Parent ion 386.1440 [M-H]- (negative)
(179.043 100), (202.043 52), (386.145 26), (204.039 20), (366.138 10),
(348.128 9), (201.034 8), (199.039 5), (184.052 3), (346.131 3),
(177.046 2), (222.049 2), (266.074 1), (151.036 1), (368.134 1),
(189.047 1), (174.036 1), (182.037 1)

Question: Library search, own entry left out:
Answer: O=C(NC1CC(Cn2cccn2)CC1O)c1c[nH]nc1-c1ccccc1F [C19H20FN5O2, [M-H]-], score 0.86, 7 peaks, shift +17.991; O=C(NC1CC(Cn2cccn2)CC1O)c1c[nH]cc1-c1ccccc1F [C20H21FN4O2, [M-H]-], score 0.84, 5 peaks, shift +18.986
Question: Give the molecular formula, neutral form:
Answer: C19H19F2N5O2
Question: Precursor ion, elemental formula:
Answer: C19H18F2N5O2-
Question: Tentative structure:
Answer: O=C(NC1CC(Cn2cccn2)CC1O)c1c[nH]nc1-c1c(F)cccc1F
Question: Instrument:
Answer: Bruker timsTOF Pro 2
Question: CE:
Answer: 40 eV
Question: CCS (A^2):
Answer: 192.2
